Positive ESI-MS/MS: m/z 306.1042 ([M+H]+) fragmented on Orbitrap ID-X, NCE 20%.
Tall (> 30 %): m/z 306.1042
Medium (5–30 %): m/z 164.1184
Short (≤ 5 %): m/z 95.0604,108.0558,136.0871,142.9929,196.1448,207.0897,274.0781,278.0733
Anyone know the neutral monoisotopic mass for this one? 305.0963
Write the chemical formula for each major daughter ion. 278.0733 C9H17N3O3PS+; 164.1184 C9H14N3+
Write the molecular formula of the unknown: C11H20N3O3PS
Which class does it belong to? Organic acids and derivatives > Organic thiophosphoric acids and derivatives > Thiophosphoric acid esters
Give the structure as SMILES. n1c(C)cc(OP(=S)(OC)OC)nc1N(CC)CC
Title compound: Pirimiphos-methyl
